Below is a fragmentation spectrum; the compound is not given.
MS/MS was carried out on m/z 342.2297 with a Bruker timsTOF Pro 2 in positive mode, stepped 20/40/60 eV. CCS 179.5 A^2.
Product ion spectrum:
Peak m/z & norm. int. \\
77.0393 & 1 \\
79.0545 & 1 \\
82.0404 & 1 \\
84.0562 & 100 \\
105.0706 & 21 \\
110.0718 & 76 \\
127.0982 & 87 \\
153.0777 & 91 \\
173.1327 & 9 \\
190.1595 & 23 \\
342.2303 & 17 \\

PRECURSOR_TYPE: [M+H]+. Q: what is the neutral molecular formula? C19H27N5O. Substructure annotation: urea; benzene ring. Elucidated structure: Cc1cccc(C2(CNC(=O)NC(C)c3nncn3C)CCCC2)c1.
